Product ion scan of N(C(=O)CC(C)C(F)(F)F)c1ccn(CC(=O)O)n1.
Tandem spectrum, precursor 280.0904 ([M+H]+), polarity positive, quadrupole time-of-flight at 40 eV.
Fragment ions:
96.056 (100), 216.076 (36), 262.080 (26), 192.078 (15), 91.036 (15), 152.046 (11), 138.047 (10), 142.062 (9), 234.086 (5), 107.049 (4), 81.045 (4), 94.040 (3), 79.030 (3), 165.054 (2), 106.040 (2)
